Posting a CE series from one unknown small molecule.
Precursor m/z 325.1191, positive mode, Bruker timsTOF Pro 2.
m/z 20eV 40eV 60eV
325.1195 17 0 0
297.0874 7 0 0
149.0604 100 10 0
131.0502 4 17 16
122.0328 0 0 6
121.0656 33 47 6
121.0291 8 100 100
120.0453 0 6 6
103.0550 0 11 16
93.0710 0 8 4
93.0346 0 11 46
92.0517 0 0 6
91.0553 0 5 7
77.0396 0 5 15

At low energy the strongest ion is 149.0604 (C9H9O2+), but at high energy 121.0291 (C7H5O2+) outgrows it.
{"adduct": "[M+H]+", "formula": "C18H16N2O4", "smiles": "CCOc1ccccc1C(=O)Nc1ccc2c(c1)C(=O)N(C)C2=O"}
